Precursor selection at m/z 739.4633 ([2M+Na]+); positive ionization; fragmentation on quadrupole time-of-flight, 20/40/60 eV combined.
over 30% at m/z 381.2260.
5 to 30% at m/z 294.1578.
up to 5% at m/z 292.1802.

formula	C20H30N4O2
smiles	CCCn1c(CN2CCCC(O)(CC(=O)N(C)C)C2)nc2ccccc21
name	2-{3-hydroxy-1-[(1-propyl-1H-1,3-benzodiazol-2-yl)methyl]piperidin-3-yl}-N,N-dimethylacetamide
